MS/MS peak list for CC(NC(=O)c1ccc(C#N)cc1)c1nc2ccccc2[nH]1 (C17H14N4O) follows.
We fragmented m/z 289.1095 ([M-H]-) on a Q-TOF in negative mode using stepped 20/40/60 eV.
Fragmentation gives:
(102.0354, 7) <C7H4N->|(117.0459, 14) <C7H5N2->|(141.0457, 3) <C9H5N2->|(143.0618, 89) <C9H7N2->|(145.0408, 85) <C8H5N2O->|(158.0714, 2) <C9H8N3->|(161.0724, 9) <C9H9N2O->|(289.1098, 100) <C17H13N4O->
CCS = 172.6
